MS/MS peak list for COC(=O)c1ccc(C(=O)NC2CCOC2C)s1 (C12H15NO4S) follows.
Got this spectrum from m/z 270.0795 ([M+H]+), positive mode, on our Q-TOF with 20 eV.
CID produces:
Strong, 30-100%	168.996, 270.080
Medium, 5-30%	84.081, 170.993, 186.022
Weak, 0-5%	85.065, 252.070
Ion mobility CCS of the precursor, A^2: 158.3
